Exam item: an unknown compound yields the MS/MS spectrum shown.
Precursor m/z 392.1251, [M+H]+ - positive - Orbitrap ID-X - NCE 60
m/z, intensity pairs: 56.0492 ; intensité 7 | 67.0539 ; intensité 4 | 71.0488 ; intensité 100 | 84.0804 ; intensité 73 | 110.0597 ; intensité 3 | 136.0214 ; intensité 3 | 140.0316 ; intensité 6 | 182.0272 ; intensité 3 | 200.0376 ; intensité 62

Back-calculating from [M+H]+, 392.1251 - 1.0073 yields a neutral mass of 391.1178 Da.
Mass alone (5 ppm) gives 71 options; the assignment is C16H20F3N3O3S, error +0.2 ppm, RDBE 7.
Identify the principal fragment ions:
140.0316 C4H5F3NO+, loss of C12H16N2O2S
84.0804 C5H10N+, loss of C11H11F3N2O3S; tetrahydropyridinium (piperidine type)
71.0488 C4H7O+, loss of C12H14F3N3O2S
67.0539 C5H7+, loss of C11H14F3N3O3S
56.0492 C3H6N+, loss of C13H15F3N2O3S
Candidate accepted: O=C(NC1CCN(C(=O)CC(F)(F)F)CC1)c1csc(C2CCCO2)n1, C16H20F3N3O3S.
